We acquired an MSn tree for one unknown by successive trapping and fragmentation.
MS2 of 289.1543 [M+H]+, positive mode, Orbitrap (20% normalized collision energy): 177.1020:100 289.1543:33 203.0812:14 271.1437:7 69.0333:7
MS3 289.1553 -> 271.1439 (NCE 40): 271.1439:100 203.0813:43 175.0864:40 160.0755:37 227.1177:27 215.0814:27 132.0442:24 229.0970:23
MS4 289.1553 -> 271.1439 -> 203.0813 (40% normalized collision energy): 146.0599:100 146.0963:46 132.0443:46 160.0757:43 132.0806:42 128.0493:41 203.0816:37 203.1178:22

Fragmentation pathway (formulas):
C16H21N2O3+ -(H2O)-> C16H19N2O2+ -(C5H8)-> C11H11N2O2+
1. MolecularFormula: C16H20N2O3
2. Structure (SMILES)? CC1OCCC1C(=O)Nc1ccc2c(c1)C(=O)N(C)CC2
